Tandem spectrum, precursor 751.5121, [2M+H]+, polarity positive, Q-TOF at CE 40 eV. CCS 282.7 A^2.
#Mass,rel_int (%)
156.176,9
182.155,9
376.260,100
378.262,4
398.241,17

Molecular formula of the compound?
C21H33N3O3
Annotate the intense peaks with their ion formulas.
376.260 C21H34N3O3+, 182.155 C11H20NO+, 156.176 C10H22N+
Elucidated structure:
CC1(C)CN(C(=O)NCc2cccc(NC(=O)COC)c2)CCC(C)(C)C1
